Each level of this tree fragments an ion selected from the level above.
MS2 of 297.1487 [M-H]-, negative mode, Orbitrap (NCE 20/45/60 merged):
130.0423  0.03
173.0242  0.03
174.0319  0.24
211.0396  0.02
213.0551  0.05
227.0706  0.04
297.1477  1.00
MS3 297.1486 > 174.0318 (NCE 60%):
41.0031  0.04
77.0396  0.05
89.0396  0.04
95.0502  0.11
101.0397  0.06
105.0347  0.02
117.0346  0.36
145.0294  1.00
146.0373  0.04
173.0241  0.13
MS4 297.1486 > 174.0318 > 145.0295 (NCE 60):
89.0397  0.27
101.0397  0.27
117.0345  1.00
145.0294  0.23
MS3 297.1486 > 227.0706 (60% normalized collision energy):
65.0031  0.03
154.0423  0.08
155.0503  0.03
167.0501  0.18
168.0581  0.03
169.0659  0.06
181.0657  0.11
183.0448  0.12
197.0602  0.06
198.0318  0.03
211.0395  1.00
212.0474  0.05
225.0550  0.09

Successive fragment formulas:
C19H21O3- -(C9H15)-> C10H6O3- -(CHO)-> C9H5O2-
C19H21O3- -(C5H10)-> C14H11O3-
Formula	C19H22O3
Class	Prenol lipids / Terpene lactones
Smiles	CC(C)=CCCC(C)=CCc1cc2ccc(=O)oc2cc1O
Name	Ostruthin
